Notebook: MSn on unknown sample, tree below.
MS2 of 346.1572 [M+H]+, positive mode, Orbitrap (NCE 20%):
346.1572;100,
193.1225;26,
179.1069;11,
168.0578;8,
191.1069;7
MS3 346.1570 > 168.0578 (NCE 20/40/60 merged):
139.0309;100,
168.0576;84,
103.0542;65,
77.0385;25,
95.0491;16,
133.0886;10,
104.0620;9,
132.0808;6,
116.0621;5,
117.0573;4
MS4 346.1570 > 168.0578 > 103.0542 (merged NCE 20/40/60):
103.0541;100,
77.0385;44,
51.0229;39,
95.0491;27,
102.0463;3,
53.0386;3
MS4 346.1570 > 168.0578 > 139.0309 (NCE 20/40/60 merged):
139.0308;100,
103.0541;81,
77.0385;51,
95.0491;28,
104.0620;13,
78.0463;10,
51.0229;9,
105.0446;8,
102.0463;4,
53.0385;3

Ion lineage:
C20H25ClNO2+ -(C11H14O2)-> C9H11ClN+ -(CH4ClN)-> C8H7+
C20H25ClNO2+ -(C11H14O2)-> C9H11ClN+ -(CH3N)-> C8H8Cl+
Question: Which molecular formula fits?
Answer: C20H24ClNO2
Question: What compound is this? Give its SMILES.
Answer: COc1cc2c(cc1OC)C(C)N(CCc1ccc(Cl)cc1)CC2
